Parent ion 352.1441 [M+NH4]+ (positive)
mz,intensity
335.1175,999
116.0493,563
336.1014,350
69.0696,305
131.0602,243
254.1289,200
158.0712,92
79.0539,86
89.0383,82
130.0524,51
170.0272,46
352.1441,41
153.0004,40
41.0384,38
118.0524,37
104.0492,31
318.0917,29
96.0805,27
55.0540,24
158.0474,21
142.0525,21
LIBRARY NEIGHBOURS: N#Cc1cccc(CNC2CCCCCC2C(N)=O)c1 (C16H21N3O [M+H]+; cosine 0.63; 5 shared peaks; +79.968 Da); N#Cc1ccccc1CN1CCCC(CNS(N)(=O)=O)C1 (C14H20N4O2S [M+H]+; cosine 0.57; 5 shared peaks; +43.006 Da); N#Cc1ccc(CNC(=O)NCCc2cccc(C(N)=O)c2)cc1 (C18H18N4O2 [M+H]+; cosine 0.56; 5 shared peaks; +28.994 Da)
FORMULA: C15H18N4O3S
SMILES: CCC(C#N)(CC)c1nc(Cc2cccc(S(N)(=O)=O)c2)no1
INSTRUMENT: Orbitrap ID-X
COLLISION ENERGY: NCE 15/20/60 merged
